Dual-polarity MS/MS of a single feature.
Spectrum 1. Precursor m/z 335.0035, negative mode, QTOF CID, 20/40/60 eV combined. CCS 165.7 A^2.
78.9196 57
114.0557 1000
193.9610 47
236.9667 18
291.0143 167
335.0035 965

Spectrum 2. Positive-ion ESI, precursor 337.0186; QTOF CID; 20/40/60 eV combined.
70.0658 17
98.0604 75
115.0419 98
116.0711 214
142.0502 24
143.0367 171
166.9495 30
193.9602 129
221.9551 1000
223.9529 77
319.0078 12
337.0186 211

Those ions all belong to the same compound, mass 336.0108 from 335.0035 as [M-H]-, 336.0113 from 337.0186 as [M+H]+.
Empirical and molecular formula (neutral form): C14H13BrN2O3
Annotate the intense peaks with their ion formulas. from the [M+H]+ precursor, 221.9551 C9H5BrNO+, 193.9602 C8H5BrN+, 143.0367 C9H5NO+, 116.0711 C5H10NO2+, 115.0419 C8H5N+
Assigned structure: c1(C(=O)N2CCC(C(=O)O)C2)c[nH]c2ccc(Br)cc12
